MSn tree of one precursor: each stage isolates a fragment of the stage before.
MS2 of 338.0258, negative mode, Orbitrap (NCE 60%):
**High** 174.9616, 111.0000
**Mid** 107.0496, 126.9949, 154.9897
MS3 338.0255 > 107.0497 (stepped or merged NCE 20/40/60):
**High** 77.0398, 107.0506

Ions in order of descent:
C15H13ClNO4S- -(C8H6ClNO3S)-> C7H7O-
Adduct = [M-H]-
Formula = C15H14ClNO4S
Smiles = O=C(CNS(=O)(=O)c1ccc(Cl)cc1)OCc1ccccc1
